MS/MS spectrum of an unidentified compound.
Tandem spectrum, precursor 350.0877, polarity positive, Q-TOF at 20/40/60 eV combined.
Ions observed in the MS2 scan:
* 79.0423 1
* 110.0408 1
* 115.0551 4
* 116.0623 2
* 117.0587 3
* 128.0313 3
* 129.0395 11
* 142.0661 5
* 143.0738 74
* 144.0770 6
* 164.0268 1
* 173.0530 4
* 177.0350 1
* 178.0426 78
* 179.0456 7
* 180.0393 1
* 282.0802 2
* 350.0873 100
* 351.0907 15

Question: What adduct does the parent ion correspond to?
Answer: [M+H]+
Question: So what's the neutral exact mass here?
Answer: 349.0793
Question: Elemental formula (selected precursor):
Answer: C17H15ClF2N3O+
Question: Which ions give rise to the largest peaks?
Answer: 129.0395 C6H5F2N+
Question: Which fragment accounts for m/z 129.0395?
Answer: C6H5F2N+
Question: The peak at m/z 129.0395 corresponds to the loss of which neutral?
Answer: C11H10ClN2O
Question: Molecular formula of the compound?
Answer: C17H14ClF2N3O
Question: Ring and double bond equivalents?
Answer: 11
Question: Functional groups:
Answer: amide; benzene ring; pyridine; indole; aryl chloride
Question: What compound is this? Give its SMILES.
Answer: O=C(NCCc1c[nH]c2ccc(Cl)cc12)C(F)(F)c1cccnc1
